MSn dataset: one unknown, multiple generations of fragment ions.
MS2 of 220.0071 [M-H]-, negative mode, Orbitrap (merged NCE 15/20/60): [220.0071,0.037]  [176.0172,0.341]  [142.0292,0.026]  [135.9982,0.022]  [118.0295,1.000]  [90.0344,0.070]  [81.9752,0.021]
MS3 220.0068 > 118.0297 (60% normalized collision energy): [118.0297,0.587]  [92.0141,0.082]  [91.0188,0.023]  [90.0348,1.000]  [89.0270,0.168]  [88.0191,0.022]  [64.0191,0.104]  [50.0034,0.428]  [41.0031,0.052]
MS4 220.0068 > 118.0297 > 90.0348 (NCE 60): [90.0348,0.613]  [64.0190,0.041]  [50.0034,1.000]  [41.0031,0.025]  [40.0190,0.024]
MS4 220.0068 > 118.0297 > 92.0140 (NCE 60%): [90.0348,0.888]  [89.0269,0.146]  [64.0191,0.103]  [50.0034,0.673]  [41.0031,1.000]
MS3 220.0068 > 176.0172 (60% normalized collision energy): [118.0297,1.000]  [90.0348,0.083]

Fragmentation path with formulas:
C10H6NO3S- -(CO2)-> C9H6NOS-
1. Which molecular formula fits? C10H7NO3S
2. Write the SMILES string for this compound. O=C(O)c1csc(-c2ccc(O)cc2)n1
